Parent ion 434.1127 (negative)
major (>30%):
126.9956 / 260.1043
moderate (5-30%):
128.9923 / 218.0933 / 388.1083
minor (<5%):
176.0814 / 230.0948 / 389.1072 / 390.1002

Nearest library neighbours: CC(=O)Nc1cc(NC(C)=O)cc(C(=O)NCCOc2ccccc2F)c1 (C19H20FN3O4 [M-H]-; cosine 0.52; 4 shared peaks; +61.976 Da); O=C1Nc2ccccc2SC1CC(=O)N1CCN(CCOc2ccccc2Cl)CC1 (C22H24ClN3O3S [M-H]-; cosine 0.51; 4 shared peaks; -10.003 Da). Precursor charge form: [M+HCOO]-. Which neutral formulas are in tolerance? C19H20ClN3O4 (+0.7 ppm), C20H16ClN7 (-2.8 ppm), C15H18F3N5O2S (+3.0 ppm), C16H27Cl2F2NOS (-3.5 ppm), C16H24ClN3O4S (-8.0 ppm); 138 CHNOPSFCl formulas within 10 ppm. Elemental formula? C19H20ClN3O4. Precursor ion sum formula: C20H21ClN3O6-. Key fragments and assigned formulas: 388.1083 C19H19ClN3O4-; 260.1043 C13H14N3O3-; 218.0933 C11H12N3O2-; 176.0814 C9H10N3O-; 126.9956 C6H4ClO-. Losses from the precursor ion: CH2O2 (formic acid from the adduct) to 388.1083. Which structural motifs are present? amide, benzene ring, aryl chloride. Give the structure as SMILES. CC(=O)Nc1cc(NC(C)=O)cc(C(=O)NCCOc2ccc(Cl)cc2)c1. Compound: N-[2-(4-chlorophenoxy)ethyl]-3,5-diacetamidobenzamide. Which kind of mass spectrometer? Bruker timsTOF Pro 2. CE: 40 eV. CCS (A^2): 208.0.
